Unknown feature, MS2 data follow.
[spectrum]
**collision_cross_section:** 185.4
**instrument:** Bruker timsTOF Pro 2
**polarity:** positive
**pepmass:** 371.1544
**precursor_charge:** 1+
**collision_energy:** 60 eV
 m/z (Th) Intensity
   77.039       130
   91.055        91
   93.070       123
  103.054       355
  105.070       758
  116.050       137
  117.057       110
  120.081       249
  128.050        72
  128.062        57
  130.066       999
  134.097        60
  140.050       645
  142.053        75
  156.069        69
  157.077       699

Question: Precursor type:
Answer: [M+H]+
Question: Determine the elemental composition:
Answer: C19H22N4O2S
Question: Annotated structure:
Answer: CNS(=O)(=O)Cc1ccccc1CNCc1c[nH]nc1-c1ccccc1
Question: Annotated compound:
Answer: N-methyl-1-[2-({[(3-phenyl-1H-pyrazol-4-yl)methyl]amino}methyl)phenyl]methanesulfonamide
